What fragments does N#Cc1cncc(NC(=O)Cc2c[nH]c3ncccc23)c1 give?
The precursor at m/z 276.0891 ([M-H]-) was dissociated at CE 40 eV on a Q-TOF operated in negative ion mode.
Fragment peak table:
91.030   11; 117.046   5; 118.042   100; 129.046   20; 131.063   6; 144.020   11
